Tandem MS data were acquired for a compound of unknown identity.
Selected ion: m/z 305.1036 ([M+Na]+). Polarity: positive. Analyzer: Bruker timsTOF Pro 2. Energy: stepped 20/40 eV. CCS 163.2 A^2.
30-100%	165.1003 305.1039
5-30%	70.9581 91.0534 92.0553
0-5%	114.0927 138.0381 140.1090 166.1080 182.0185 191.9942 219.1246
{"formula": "C12H18N4O2S", "smiles": "CC(=O)N1CCCN(C(=O)Nc2nc(C)cs2)CC1", "name": "4-acetyl-N-(4-methyl-1,3-thiazol-2-yl)-1,4-diazepane-1-carboxamide"}
